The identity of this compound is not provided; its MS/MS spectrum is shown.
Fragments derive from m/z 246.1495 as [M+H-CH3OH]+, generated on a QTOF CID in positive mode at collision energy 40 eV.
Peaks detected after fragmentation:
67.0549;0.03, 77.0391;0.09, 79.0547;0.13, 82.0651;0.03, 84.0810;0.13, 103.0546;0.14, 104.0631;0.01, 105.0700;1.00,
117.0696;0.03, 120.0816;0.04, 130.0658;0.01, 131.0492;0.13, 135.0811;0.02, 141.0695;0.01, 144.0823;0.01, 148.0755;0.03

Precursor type [M+H-CH3OH]+; M(neutral) = 246.1495 + 31.0189 = 277.1684 Da.
10 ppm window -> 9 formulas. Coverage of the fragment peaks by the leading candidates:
C9H23N7OS -0.1 ppm, 79%
C16H23NO3 +2.3 ppm, 100%
C11H24ClN5O +5.4 ppm, 27%
C10H24N5O2P +6.0 ppm, 81%
C9H20FN7O2 +7.9 ppm, 93%
Fragment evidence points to C16H23NO3; deviation +2.3 ppm, 6 rings plus double bonds.
Key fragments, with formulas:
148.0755 C9H10NO+, loss of C6H10O
131.0492 C9H7O+, loss of C6H13NO
120.0816 C8H10N+, loss of C7H10O2
117.0696 C9H9+, loss of C6H11NO2
105.0700 C8H9+, loss of C7H11NO2
103.0546 C8H7+, loss of C7H13NO2
84.0810 C5H10N+, loss of C10H10O2
79.0547 C6H7+, loss of C9H13NO2
77.0391 C6H5+, loss of C9H15NO2; phenyl
Which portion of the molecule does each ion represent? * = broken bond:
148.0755 *Cc1cccc(CC(=O)N*)c1
131.0492 *Cc1cccc(CC(*)=O)c1
105.0700 *Cc1cccc(C*)c1
103.0546 *Cc1cccc(C*)c1
In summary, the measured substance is COCc1cccc(CC(=O)NC2CCC2COC)c1, of composition C16H23NO3.
